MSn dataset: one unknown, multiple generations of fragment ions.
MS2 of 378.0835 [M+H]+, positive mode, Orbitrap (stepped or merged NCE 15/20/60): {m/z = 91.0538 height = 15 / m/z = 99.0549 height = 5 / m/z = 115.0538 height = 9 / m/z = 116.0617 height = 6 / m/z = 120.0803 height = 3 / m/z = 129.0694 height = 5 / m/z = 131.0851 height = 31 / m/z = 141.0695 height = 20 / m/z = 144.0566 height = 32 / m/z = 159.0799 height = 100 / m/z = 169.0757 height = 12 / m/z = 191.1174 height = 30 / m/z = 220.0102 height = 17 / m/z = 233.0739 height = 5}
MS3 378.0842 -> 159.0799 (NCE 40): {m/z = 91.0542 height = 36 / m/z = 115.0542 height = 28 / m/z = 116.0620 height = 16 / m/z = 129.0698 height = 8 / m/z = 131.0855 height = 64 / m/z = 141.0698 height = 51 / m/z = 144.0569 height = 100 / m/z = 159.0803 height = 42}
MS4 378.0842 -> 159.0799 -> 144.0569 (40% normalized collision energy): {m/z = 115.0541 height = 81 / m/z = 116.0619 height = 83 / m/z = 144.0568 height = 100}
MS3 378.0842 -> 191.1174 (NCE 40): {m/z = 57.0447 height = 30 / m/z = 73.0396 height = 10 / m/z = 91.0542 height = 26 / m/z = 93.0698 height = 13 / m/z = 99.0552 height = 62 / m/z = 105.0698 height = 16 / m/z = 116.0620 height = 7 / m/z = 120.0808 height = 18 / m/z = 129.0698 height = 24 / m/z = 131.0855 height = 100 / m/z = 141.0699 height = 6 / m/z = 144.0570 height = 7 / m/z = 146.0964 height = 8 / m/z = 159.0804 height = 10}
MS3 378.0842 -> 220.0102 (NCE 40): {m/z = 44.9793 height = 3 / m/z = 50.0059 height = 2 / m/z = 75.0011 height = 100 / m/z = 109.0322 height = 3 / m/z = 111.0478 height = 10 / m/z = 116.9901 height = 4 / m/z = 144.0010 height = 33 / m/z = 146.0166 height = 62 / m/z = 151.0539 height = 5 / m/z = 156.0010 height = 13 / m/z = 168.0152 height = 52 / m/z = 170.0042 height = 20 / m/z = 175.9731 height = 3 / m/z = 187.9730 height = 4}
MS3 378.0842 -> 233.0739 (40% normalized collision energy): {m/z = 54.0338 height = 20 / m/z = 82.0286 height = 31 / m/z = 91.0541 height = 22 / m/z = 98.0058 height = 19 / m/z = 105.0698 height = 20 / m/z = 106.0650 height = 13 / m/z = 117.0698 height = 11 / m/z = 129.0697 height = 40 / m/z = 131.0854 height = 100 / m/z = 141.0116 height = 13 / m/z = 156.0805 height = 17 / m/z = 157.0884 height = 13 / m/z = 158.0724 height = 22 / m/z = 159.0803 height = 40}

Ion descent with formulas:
C18H18ClFN3OS+ -(C7H7ClFN3S)-> C11H11O+ -(CH3)-> C10H8O+
C18H18ClFN3OS+ -(C7H3ClFNS)-> C11H15N2O+
C18H18ClFN3OS+ -(C11H10O)-> C7H8ClFN3S+
C18H18ClFN3OS+ -(C6H5ClFN)-> C12H13N2OS+
{"formula": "C18H17ClFN3OS", "smiles": "Cc1ccc(C2CC2C(=O)NNC(=S)Nc2ccc(F)c(Cl)c2)cc1"}
